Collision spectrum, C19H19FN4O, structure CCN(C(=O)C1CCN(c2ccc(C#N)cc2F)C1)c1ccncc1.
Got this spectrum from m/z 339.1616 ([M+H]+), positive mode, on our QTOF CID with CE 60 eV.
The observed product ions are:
95.061 (27) 108.069 (13) 120.025 (17)(C7H3FN+) 123.093 (65) 147.036 (100)(C8H4FN2+) 148.034 (20) 149.052 (73)(C8H6FN2+) 189.083 (19)(C11H10FN2+)
